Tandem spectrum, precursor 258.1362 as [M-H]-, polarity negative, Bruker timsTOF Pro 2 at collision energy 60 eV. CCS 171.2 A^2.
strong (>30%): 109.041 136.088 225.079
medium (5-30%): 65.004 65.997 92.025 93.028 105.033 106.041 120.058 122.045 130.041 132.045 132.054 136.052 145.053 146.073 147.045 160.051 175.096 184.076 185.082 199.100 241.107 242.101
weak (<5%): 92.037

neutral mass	259.1433
fragments	242.101 C12H12N5O-; 241.107 C13H13N4O-; 136.088 C7H10N3-; 109.041 C5H5N2O-; 92.025 C4H2N3-
neutral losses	H3N (ammonia) to 241.107
formula	C13H17N5O
groups	pyrimidine
smiles	Cc1cc(=O)[nH]c(CNc2ccnc(C(C)C)n2)n1
